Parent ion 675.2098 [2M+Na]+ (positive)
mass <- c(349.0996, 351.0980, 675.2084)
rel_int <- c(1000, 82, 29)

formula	C15H19FN2O3S
instrument	Bruker timsTOF Pro 2
collision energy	20 eV
ccs	239.6
